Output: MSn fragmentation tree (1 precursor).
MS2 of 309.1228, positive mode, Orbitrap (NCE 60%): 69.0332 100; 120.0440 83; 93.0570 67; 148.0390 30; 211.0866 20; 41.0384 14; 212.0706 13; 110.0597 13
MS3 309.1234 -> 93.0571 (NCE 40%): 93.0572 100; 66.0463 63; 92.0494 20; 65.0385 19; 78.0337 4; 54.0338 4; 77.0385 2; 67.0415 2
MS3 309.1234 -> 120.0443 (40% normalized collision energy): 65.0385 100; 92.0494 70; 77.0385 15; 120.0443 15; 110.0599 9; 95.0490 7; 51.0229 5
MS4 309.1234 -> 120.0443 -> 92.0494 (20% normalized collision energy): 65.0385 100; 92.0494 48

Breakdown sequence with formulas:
C18H17N2O3+ -(C12H10NO3)-> C6H7N+
C18H17N2O3+ -(C11H11NO2)-> C7H6NO+ -(CO)-> C6H6N+
ADDUCT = [M+H]+
FORMULA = C18H16N2O3
SMILES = c1(C)ccc2c(c1)NC(=O)c1cc(NC(=O)C3CC3)ccc1O2
